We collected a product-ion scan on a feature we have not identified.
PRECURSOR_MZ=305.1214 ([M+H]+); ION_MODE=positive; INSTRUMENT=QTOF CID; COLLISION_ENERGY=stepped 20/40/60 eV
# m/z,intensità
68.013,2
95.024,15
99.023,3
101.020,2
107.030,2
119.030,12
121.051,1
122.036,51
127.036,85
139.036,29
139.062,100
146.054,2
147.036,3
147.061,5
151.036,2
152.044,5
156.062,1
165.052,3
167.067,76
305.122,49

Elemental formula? C15H14F2N4O. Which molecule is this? 4-amino-N-[1-(2,4-difluorophenyl)cyclobutyl]pyrimidine-5-carboxamide. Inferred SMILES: Nc1ncncc1C(=O)NC1(c2ccc(F)cc2F)CCC1.
